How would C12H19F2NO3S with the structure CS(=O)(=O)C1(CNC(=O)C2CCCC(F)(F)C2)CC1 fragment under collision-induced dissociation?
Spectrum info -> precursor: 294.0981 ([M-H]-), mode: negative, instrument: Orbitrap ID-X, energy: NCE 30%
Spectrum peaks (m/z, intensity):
> 274.0911=100 "C12H17FNO3S-"
> 119.0167=45 "C4H7O2S-"
> 78.9854=42 "CH3O2S-"
> 252.0692=22
> 254.0849=14 "C12H16NO3S-"
> 148.0432=6 "C5H10NO2S-"
> 294.0974=5 "C12H18F2NO3S-"
> 176.0379=4 "C6H10NO3S-"
> 63.9620=3 "O2S-"
